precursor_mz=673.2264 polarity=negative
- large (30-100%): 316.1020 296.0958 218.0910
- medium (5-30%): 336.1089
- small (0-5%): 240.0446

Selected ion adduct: [2M-H]-. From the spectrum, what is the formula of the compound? C15H14F3N5O. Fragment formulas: 316.1020 C15H12F2N5O-, 296.0958 C15H11FN5O-, 218.0910 C9H11F3N3-. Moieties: amide; nitrile; piperidine; imidazole; trifluoromethyl. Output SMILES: N#Cc1cc(C(=O)N2CCCC(c3ncc(C(F)(F)F)[nH]3)C2)c[nH]1. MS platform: Bruker timsTOF Pro 2. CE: 60 eV. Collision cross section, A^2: 257.1.
